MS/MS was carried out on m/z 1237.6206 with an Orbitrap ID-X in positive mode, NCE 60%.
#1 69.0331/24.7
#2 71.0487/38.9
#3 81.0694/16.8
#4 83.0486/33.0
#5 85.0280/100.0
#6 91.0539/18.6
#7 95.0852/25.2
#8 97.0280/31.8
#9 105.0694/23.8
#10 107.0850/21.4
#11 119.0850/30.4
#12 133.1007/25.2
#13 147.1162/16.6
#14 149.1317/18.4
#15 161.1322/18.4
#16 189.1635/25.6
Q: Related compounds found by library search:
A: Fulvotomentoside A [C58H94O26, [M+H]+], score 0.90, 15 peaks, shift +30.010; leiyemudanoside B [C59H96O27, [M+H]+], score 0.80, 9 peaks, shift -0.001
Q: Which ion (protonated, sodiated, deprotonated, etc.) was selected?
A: [M+H]+
Q: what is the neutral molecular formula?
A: C59H96O27
Q: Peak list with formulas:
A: 85.0280 C4H5O2+, 83.0486 C5H7O+, 71.0487 C4H7O+
Q: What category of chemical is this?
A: Prenol lipids
Q: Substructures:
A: ester, alcohol, glycoside
Q: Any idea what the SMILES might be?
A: CC1OC(OCC2OC(OCC3OC(OC(=O)C45CCC(C)(C)CC4C4=CCC6C7(C)CCC(OC8OCC(O)C(O)C8OC8OC(CO)C(O)C(O)C8O)C(C)(CO)C7CCC6(C)C4(C)CC5)C(O)C(O)C3O)C(O)C(O)C2O)C(O)C(O)C1O
Q: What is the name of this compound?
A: Cauloside F
Q: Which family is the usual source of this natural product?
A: Ranunculaceae
